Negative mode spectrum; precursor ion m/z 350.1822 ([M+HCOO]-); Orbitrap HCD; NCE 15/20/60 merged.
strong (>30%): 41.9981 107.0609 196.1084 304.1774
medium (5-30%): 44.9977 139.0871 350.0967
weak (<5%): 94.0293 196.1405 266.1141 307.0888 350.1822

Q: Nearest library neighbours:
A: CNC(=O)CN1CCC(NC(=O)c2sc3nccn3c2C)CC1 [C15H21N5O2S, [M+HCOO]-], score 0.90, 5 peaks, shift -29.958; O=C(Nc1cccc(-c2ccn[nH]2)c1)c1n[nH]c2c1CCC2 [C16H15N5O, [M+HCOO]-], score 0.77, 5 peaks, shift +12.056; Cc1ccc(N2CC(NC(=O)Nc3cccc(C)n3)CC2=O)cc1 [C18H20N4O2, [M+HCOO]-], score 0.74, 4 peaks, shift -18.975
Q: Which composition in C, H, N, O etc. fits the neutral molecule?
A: C15H23N5O2
Q: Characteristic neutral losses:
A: CH2O2 (formic acid from the adduct) to 304.1774
Q: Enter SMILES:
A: c1(NC(=O)NC2CCN(CC(=O)NC)CC2)ccnc(C)c1
